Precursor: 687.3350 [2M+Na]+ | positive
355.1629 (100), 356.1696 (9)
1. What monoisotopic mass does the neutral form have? 332.1736
2. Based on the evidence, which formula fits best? C18H24N2O4
3. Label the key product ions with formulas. 355.1629 C18H24N2NaO4+
4. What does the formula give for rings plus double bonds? 8
5. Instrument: Bruker timsTOF Pro 2
6. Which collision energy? 20/40/60 eV combined
7. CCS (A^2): 252.8
